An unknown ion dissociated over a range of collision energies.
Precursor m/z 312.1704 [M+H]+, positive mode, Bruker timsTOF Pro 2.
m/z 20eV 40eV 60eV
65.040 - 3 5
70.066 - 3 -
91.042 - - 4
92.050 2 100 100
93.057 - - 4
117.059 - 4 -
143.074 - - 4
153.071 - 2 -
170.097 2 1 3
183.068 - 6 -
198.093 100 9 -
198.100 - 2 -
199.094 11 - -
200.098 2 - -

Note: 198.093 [C13H12NO+] is the top peak at low CE, replaced by 92.050 [C6H6N+] once the energy is high.
Question: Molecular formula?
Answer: C18H21N3O2
Question: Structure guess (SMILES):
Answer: NC(=O)C1CCCN1Cc1ccc(OCc2ccccn2)cc1
Question: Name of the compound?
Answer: 1-({4-[(pyridin-2-yl)methoxy]phenyl}methyl)pyrrolidine-2-carboxamide
